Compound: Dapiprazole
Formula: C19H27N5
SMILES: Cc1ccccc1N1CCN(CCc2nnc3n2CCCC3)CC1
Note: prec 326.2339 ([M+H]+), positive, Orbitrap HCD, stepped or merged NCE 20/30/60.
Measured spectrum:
# Dominant (over 30%)
189.139 [C12H17N2+]; 70.065 [C4H8N+]; 146.096 [C10H12N+]
# Intermediate (5 to 30%)
326.235 [C19H28N5+]; 174.115 [C11H14N2+]; 118.065 [C8H8N+]
# Minor (up to 5%)
150.103 [C8H12N3+]; 131.073 [C9H9N+]; 42.034 [C2H4N+]
